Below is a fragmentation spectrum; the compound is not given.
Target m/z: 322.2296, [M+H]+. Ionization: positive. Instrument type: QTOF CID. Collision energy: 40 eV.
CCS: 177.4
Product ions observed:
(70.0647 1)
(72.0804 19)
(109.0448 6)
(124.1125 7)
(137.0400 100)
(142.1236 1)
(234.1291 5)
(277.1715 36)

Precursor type [M+H]+; M(neutral) = 322.2296 - 1.0073 = 321.2223 Da.
11 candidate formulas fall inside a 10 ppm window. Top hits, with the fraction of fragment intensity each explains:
C18H28FN3O +2.1 ppm, 100%
C10H27N9O3 -4.2 ppm, 96%
C21H27N3 +5.7 ppm, 96%
C11H25F2N9 +6.9 ppm, 39%
C13H31N5O2S +7.7 ppm, 43%
m/z 109.0448 fits C7H6F+ from C18H28FN3O but has no sub-formula in C21H27N3.
Fragment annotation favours C18H28FN3O, with a +2.1 ppm error and RDBE of 6.
Reading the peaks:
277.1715 C16H22FN2O+, loss of dimethylamine or ethylamine (C2H7N)
234.1291 C14H17FNO+, loss of C4H12N2
137.0400 C8H6FO+, loss of C10H23N3
124.1125 C8H14N+, loss of C10H15FN2O
109.0448 C7H6F+, loss of C11H23N3O; fluorobenzyl
72.0804 C4H10N+, loss of C14H19FN2O
Fragmentation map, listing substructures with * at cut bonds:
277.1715 *CCN1CCC(CNC(=O)c2ccc(F)cc2C)CC1
234.1291 *CCC(CC*)CNC(=O)c1ccc(F)cc1C
137.0400 *C(=O)c1ccc(F)cc1C
124.1125 *CCN1CCC(C*)CC1
The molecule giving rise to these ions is C1(CNC(=O)c2ccc(F)cc2C)CCN(CCN(C)C)CC1 (C18H28FN3O).
